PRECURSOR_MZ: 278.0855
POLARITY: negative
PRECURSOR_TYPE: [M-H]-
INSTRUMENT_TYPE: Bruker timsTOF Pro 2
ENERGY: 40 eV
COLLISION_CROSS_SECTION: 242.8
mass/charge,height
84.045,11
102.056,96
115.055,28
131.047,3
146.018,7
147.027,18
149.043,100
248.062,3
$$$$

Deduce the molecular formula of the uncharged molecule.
C14H17NO3S
Which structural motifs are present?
carboxylic acid; amide; thioether; benzene ring
Resolved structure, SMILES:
O=C(O)CCCNC(=O)C1SCCc2ccccc21
